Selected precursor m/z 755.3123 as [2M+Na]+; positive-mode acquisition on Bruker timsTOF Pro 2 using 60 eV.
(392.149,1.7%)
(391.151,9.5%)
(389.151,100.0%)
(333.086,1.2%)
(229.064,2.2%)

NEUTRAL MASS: 366.1613
FORMULA: C18H26N2O4S
SMILES: C1CCC(C(=O)NC2CC(C)(C)Oc3ccccc32)CN1S(C)(=O)=O
NAME: N-(2,2-dimethyl-3,4-dihydro-2H-1-benzopyran-4-yl)-1-methanesulfonylpiperidine-3-carboxamide
